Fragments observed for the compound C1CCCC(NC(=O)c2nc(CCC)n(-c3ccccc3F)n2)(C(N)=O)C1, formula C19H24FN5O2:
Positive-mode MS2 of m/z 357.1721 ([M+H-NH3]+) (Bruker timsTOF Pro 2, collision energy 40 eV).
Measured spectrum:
81.071 | 0.03 C6H9+; 124.076 | 0.11 C7H10NO+; 135.036 | 0.10; 151.077 | 0.03; 163.031 | 0.05
206.110 | 0.05 C11H13FN3+; 232.089 | 1.00 C12H11FN3O+; 249.115 | 0.03 C12H14FN4O+; 250.101 | 0.04; 329.176 | 0.06 C18H22FN4O+
